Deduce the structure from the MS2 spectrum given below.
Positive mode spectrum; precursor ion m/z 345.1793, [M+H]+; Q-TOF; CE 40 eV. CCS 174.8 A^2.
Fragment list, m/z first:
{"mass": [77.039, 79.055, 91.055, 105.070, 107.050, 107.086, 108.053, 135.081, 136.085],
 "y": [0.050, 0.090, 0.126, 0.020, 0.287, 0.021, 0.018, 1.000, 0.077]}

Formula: C17H23F3N2O2
Smiles: CCOc1cccc(CN2CC(NC(C)=O)CCC2C(F)(F)F)c1
Name: N-{1-[(3-ethoxyphenyl)methyl]-6-(trifluoromethyl)piperidin-3-yl}acetamide
